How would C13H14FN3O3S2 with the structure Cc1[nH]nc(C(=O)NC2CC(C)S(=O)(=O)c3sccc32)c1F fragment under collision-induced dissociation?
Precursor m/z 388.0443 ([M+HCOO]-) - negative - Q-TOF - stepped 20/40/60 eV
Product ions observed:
# up to 5%
99.041 198.989 236.029
# 5 to 30%
82.997 99.037 146.958 241.999 278.078 344.036
# over 30%
342.039
